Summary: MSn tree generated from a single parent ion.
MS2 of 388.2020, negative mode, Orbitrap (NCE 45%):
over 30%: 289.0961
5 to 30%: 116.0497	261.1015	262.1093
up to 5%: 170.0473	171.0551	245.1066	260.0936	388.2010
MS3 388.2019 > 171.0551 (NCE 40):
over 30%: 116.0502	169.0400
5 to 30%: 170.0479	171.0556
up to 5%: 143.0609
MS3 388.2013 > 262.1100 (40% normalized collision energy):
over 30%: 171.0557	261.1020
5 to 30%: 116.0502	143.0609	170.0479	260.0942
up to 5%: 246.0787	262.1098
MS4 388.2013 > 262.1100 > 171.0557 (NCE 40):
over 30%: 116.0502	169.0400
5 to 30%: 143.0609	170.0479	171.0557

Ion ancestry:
C24H26N3O2- -(C14H19NO)-> C10H7N2O-
C24H26N3O2- -(C7H12NO)-> C17H14N2O- -(C7H7)-> C10H7N2O-
ADDUCT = [M-H]-
FORMULA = C24H27N3O2
SMILES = Cc1cccc(C(=O)Nc2c(C(=O)N3CCC(C)CC3)[nH]c3ccc(C)cc23)c1
